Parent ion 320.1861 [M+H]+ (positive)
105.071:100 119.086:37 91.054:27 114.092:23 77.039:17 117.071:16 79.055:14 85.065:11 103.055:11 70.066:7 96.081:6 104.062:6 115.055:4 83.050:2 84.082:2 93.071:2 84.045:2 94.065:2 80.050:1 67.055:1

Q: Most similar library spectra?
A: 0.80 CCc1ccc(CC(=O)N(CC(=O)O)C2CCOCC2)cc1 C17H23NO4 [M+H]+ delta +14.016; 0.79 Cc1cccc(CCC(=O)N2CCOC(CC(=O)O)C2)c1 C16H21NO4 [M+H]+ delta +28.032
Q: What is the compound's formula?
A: C18H25NO4
Q: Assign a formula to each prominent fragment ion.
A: 119.086 C9H11+; 105.071 C8H9+; 91.054 C7H7+
Q: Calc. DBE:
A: 7
Q: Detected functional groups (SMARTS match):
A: carboxylic acid, amide, benzene ring
Q: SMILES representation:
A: O=C(O)CCN(CC1CCCO1)C(=O)CCc1ccccc1C
Q: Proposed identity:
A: 3-[3-(2-methylphenyl)-N-[(oxolan-2-yl)methyl]propanamido]propanoic acid
Q: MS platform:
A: Bruker timsTOF Pro 2
Q: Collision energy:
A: 60 eV
Q: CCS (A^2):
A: 171.4
